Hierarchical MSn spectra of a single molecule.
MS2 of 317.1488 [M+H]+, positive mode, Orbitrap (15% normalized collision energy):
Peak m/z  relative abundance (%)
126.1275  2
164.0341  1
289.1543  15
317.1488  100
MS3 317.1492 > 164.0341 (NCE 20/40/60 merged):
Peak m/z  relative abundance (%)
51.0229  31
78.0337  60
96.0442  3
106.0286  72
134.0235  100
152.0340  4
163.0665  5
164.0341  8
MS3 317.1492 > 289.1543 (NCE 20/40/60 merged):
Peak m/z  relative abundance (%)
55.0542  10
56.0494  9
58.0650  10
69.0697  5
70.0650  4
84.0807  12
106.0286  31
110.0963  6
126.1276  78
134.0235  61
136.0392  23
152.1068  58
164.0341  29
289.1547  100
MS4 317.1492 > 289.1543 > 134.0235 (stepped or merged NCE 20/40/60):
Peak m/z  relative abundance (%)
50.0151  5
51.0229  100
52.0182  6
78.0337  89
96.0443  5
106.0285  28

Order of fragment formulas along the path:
C17H21N2O4+ -(C9H15NO)-> C8H6NO3+
C17H21N2O4+ -(CO)-> C16H21N2O3+ -(C9H17NO)-> C7H4NO2+
{"formula": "C17H20N2O4", "smiles": "CC1CCN(C2CC(=O)N(c3ccc4c(c3)OCO4)C2=O)CC1"}
